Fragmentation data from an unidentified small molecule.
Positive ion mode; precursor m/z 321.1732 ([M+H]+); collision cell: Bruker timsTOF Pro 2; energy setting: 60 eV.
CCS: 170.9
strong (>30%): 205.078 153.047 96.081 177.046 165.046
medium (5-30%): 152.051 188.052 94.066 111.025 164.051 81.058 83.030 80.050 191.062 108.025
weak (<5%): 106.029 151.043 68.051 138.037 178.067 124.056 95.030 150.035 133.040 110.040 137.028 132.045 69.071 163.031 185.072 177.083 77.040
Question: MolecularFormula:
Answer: C16H21FN4O2
Question: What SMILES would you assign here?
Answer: C1(Nc2nc3c(F)cccc3o2)CCN(CC(=O)N(C)C)CC1
